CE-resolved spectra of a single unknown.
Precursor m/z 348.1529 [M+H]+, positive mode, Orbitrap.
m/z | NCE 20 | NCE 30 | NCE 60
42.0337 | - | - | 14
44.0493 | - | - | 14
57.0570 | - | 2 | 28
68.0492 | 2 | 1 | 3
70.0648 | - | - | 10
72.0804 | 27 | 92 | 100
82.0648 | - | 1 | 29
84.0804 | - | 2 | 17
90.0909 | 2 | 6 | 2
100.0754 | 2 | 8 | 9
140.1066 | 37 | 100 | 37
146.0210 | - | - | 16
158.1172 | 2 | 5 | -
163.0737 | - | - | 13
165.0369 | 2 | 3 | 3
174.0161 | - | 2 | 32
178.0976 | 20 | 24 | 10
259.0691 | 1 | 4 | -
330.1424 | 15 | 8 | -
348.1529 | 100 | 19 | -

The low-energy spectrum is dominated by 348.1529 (C15H21F3N3O3+), the high-energy spectrum by 72.0804 (C4H10N+).
Question: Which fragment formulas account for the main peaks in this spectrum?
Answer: 330.1424 C15H19F3N3O2+; 178.0976 C9H12N3O+; 174.0161 C7H3F3NO+; 146.0210 C6H3F3N+; 140.1066 C8H14NO+; 84.0804 C5H10N+; 82.0648 C5H8N+; 72.0804 C4H10N+
Question: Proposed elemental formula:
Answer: C15H20F3N3O3
Question: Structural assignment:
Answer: CC1COCC(CO)(CNC(=O)c2ccnc(C(F)(F)F)c2)N1C
